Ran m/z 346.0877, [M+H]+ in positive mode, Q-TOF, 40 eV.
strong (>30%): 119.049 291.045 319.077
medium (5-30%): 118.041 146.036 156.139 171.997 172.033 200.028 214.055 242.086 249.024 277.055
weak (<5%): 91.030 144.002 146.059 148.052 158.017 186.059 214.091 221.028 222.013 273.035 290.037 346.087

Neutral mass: 345.0793. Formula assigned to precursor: C16H14ClFN5O+. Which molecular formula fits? C16H13ClFN5O. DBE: 12. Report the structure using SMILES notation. CCN(C(=O)c1ccnc(-n2cncn2)c1)c1ccc(Cl)cc1F.
